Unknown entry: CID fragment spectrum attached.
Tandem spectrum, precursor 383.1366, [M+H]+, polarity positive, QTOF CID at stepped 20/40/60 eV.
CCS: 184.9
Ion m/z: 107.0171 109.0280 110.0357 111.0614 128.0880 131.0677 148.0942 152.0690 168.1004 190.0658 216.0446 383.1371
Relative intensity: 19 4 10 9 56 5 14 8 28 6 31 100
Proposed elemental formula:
C14H21F3N4O3S
Structure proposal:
FC(F)(F)C1CCN(C(=O)Nc2ccn(CCS(C)(=O)=O)n2)C1(C)C
